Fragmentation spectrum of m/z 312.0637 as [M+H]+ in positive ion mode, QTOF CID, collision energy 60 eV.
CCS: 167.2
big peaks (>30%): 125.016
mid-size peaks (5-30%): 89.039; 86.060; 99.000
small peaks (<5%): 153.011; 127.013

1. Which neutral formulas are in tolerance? C14H14ClNO5 (+1.2 ppm), C16H13N3S2 (+4.3 ppm), C7H17Cl2F2N5S (+4.6 ppm), C13H15ClN3O2P (-8.4 ppm), C9H11F6NO4 (-9.0 ppm); 69 CHNOPSFCl formulas within 10 ppm
2. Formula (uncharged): C14H14ClNO5
3. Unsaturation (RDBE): 8
4. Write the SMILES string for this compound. O=C(O)C1COCCN1C(=O)C1Cc2cc(Cl)ccc2O1
